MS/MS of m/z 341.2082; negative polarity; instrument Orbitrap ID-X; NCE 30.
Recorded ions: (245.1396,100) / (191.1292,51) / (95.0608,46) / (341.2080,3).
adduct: [M-H]-
candidate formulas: C20H35ClS (+2.0 ppm), C11H31N6O4P (+3.0 ppm), C14H31FN2O6 (-3.3 ppm), C18H26N6O (-3.9 ppm); 15 CHNOPSFCl formulas within 5 ppm
formula: C18H26N6O
precursor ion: C18H25N6O-
fragments: 245.1396 C13H17N4O-; 191.1292 C10H15N4-; 95.0608 C5H7N2-
groups: amide; piperidine; pyrazole
name: 1-[3-(5-CYCLOPROPYL-4H-1,2,4-TRIAZOL-3-YL)PIPERIDIN-1-YL]-3-(3,5-DIMETHYL-1H-PYRAZOL-1-YL)PROPAN-1-ONE
smiles: c1(C)cc(C)nn1CCC(=O)N1CCCC(c2n[nH]c(C3CC3)n2)C1
